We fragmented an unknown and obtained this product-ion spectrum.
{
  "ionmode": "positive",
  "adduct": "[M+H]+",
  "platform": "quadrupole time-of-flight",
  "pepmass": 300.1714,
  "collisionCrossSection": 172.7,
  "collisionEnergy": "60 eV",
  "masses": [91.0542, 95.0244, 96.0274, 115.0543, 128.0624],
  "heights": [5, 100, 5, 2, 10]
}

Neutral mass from [M+H]+: 300.1714 - 1.0073 = 299.1641 Da.
22 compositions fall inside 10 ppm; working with C17H21N3O2 (+2.5 ppm; RDBE 9).
Assigned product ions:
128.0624 C10H8+, loss of C7H14N3O2
95.0244 C4H3N2O+, loss of C13H19NO
91.0542 C7H7+, loss of C10H15N3O2; benzyl/tropylium
Cleaved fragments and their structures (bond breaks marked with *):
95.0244 *C(=O)c1ccnn1*
91.0542 *C(*)c1ccccc1
Best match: CCn1nccc1C(=O)NCC1CCOC1c1ccccc1 [C17H21N3O2]
